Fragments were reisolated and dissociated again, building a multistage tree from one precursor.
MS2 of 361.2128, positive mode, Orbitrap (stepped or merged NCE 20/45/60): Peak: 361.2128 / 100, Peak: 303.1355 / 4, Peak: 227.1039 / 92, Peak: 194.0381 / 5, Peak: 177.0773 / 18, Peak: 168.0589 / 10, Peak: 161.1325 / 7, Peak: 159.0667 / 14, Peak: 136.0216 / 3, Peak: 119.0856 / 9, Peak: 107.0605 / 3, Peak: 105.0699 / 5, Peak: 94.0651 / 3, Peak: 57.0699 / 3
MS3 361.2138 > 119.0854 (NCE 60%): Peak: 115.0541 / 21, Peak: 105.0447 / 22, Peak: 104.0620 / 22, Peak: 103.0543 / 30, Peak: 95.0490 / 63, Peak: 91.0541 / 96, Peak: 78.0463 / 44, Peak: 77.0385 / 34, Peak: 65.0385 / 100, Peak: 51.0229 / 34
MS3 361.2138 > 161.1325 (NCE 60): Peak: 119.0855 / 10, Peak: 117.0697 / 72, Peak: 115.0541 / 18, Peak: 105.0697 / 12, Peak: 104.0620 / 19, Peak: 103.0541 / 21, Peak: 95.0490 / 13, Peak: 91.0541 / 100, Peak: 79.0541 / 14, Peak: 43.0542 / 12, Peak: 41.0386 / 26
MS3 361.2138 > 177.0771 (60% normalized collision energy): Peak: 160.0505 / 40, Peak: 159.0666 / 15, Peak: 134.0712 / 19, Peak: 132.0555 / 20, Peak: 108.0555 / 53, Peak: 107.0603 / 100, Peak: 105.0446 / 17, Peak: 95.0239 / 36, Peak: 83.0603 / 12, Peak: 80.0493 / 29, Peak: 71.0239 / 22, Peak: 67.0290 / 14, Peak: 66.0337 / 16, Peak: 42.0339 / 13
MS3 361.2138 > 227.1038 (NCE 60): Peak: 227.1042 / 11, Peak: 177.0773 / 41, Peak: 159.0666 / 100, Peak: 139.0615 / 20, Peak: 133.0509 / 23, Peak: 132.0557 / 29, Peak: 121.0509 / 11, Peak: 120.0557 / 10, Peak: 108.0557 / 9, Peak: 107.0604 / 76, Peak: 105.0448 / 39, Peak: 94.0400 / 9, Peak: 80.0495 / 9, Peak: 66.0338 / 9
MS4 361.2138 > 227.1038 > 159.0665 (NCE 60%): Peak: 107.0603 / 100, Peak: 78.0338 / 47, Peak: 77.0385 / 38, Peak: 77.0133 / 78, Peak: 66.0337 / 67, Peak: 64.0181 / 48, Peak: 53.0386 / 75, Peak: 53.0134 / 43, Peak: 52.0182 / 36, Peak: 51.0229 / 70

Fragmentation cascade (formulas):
C21H25N6+ -(C12H14N6)-> C9H11+
C21H25N6+ -(C9H8N6)-> C12H17+
C21H25N6+ -(C10H14)-> C11H11N6+
Anyone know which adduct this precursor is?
[M+H]+
What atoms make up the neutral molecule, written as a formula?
C21H24N6
Annotated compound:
2-{1-[4-(2-methylpropyl)phenyl]ethyl}-7-(1-methyl-1H-pyrazol-5-yl)[1,2,4]triazolo[1,5-a]pyrimidine
Suggested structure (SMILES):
CC(C)Cc1ccc(C(C)c2nc3nccc(-c4ccnn4C)n3n2)cc1
